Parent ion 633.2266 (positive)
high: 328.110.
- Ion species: [2M+Na]+
- Uncharged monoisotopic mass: 305.1198
- What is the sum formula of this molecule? C15H19N3O2S
- Which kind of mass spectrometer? Bruker timsTOF Pro 2
- Energy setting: stepped 20/40/60 eV
- Collision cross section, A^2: 246.7
